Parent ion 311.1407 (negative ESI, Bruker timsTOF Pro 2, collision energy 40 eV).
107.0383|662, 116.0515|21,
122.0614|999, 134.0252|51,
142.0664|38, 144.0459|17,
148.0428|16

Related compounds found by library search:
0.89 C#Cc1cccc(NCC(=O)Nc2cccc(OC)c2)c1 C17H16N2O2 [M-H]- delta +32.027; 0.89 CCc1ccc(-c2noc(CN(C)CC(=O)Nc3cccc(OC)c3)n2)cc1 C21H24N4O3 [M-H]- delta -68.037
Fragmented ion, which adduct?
[M-H]-
What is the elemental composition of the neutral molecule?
C18H20N2O3
Interpreted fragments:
142.0664 C10H8N-, 134.0252 C7H4NO2-, 122.0614 C7H8NO-, 107.0383 C6H5NO-
Connectivity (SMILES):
COc1cccc(NC(=O)CN2CC(O)Cc3ccccc32)c1
